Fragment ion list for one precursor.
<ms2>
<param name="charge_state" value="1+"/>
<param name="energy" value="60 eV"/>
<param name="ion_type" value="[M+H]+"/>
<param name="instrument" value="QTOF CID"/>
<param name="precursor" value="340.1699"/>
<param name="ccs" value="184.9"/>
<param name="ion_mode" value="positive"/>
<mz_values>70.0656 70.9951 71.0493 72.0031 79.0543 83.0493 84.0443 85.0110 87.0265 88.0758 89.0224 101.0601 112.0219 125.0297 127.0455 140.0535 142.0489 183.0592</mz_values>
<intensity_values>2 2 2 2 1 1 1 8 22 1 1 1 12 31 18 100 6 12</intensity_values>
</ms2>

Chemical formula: C16H25N3O3S
SMILES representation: CCc1cnc(CCNC(=O)N2CC(C)OC3(CCOC3)C2)s1
